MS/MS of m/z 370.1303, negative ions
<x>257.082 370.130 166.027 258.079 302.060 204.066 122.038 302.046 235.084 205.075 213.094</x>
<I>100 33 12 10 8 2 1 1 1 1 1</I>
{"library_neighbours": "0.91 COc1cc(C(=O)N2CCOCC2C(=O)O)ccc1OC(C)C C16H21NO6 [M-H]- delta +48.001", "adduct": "[M-H]-", "formula": "C20H21NO6", "smiles": "COc1cc(C(=O)N2CCOCC2C(=O)O)ccc1OCc1ccccc1", "instrument": "Bruker timsTOF Pro 2", "collision_energy": "20 eV", "ccs": "187.7"}
